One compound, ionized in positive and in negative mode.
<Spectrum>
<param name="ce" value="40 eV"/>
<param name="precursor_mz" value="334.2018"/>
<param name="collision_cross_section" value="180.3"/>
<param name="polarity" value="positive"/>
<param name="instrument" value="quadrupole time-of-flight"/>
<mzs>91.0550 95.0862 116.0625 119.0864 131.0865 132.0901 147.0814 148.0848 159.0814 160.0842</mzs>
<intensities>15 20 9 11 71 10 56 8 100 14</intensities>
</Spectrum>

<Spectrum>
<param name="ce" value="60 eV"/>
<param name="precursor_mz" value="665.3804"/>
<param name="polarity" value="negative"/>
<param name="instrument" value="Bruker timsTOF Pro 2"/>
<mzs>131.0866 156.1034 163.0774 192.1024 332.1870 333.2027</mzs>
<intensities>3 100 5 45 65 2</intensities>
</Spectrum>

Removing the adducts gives 333.1945 from 334.2018 as [M+H]+, 333.1938 from 665.3804 as [2M-H]-.
1. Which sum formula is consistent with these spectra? C19H27NO4
2. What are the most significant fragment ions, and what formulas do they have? from the [M+H]+ precursor, 159.0814 C11H11O+; 147.0814 C10H11O+; 131.0865 C10H11+; 95.0862 C7H11+; 91.0550 C7H7+
3. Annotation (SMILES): Cc1cccc(CC(CNC(=O)CCC2CCOCC2)C(=O)O)c1
